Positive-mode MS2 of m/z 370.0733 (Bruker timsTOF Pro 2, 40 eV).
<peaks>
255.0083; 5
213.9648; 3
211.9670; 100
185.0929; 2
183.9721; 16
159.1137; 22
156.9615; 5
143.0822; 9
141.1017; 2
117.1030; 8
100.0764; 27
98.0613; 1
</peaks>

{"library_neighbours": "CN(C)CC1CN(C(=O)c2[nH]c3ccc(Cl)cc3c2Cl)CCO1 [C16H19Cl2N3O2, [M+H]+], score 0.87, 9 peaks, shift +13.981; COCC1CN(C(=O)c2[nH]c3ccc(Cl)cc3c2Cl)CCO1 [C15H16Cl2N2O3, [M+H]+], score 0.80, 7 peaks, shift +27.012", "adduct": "[M+H]+", "candidate_formulas": "C12H18ClF2N5S2 (0.0 ppm), C16H17Cl2N3O3 (+3.6 ppm), C15H16F5NS2 (+4.3 ppm), C12H15ClF3N5OS (+6.0 ppm), C12H17FNO9P (+9.6 ppm); 141 CHNOPSFCl formulas within 10 ppm", "formula": "C16H17Cl2N3O3", "smiles": "CC(=O)NCC1CN(C(=O)c2[nH]c3ccc(Cl)cc3c2Cl)CCO1"}
